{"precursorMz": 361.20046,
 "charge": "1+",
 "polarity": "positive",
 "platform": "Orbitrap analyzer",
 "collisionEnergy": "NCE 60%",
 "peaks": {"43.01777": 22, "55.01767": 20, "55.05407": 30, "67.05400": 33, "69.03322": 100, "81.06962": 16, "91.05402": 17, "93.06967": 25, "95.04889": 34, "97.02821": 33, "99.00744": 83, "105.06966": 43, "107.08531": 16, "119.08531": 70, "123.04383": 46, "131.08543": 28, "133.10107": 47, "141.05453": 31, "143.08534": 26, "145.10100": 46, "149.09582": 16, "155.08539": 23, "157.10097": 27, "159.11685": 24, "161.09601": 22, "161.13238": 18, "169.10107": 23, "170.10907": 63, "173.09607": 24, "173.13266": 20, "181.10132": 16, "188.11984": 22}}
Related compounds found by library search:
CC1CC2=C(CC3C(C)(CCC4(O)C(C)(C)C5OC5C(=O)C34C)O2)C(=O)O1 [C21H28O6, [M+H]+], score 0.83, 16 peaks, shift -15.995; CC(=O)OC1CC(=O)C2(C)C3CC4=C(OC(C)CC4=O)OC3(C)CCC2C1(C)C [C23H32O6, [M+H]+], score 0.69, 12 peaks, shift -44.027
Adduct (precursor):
[M+H]+
Mass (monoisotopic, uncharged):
360.1937
Which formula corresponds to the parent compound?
C21H28O5
Predicted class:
Organoheterocyclic compounds / Naphthopyrans
Enter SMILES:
CC1CC(=O)C2=C(O1)OC1(C)CCC3C(C)(C)C4OC4C(=O)C3(C)C1C2
